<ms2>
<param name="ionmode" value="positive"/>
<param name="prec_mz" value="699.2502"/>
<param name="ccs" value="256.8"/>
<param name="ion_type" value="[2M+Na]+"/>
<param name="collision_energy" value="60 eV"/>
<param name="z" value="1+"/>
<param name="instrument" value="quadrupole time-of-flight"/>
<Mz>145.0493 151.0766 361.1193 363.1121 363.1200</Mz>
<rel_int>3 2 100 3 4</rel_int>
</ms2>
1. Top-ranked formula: C16H22N2O4S
2. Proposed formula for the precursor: C32H44N4NaO8S2+
3. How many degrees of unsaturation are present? 7
4. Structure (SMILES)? COC1CC(CO)N(S(=O)(=O)c2c(C)n(C)c3ccccc23)C1
